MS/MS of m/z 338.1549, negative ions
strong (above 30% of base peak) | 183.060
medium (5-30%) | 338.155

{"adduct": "[M-H]-", "candidate_formulas": "C16H25N3O3S (+1.5 ppm), C13H26FN3O4S (-1.9 ppm), C9H22FN9O2S (+6.1 ppm), C15H28Cl2FN3 (-6.6 ppm); 41 CHNOPSFCl formulas within 10 ppm", "formula": "C16H25N3O3S", "groups": "amide; methoxy; urea; thiophene", "smiles": "CCNC(=O)c1cc(NC(=O)NCC2(CCOC)CC2)c(C)s1", "instrument": "Bruker timsTOF Pro 2", "collision_energy": "20 eV", "ccs": "190.0"}
